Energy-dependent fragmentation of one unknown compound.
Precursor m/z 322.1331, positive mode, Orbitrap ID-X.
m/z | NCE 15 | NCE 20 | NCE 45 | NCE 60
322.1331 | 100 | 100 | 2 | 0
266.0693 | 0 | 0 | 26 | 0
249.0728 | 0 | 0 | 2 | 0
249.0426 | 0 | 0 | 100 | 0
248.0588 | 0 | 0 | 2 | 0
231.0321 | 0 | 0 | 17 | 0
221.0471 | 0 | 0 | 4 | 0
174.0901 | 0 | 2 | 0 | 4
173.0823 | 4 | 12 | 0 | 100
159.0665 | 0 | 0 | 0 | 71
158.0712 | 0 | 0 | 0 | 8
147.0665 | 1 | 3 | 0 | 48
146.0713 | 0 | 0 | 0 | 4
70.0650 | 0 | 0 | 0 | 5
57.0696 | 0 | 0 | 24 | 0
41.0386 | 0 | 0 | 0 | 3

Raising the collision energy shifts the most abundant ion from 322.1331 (C14H20N5O2S+) to 173.0823 (C9H9N4+).
adduct: [M+H]+
fragments: 266.0693 C10H12N5O2S+, 173.0823 C9H9N4+, 159.0665 C8H7N4+, 147.0665 C7H7N4+, 57.0696 C4H9+
formula: C14H19N5O2S
smiles: CN(CC1CN(c2ccc3nccn3n2)C1)S(=O)(=O)C1CC1
